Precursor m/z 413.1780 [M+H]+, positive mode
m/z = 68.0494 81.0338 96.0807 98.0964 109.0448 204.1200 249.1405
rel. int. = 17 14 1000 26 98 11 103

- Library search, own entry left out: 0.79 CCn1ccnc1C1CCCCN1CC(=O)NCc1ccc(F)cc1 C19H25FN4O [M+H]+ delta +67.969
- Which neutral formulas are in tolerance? C12H20F4N10O2 (+0.1 ppm), C24H28O4S (-0.3 ppm), C14H26F2N6O4S (+0.7 ppm), C22H22F2N4O2 (-0.9 ppm), C28H20N4 (+4.7 ppm); 68 CHNOPSFCl formulas within 5 ppm
- State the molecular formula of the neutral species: C22H22F2N4O2
- Top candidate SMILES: O=C(CN1CCCCC1c1nc(-c2ccc(F)cc2)no1)NCc1ccc(F)cc1
- Any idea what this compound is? 2-{2-[3-(4-FLUOROPHENYL)-1,2,4-OXADIAZOL-5-YL]PIPERIDIN-1-YL}-N-[(4-FLUOROPHENYL)METHYL]ACETAMIDE
- Instrument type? Orbitrap ID-X
- Energy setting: 60% (normalized)
